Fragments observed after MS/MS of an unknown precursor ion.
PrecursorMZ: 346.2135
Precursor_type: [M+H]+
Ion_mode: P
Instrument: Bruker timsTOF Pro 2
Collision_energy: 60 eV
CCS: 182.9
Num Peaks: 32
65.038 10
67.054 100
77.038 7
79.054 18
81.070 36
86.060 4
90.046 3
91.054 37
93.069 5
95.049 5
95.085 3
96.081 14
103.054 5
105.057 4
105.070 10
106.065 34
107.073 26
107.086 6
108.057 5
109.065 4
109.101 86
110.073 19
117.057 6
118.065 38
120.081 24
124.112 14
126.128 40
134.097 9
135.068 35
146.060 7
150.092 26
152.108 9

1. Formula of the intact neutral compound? C19H27N3O3
2. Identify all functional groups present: amide; methoxy; urea; benzene ring; piperidine
3. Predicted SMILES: COCC(=O)Nc1cccc(CNC(=O)N2CCCC3CCCC32)c1
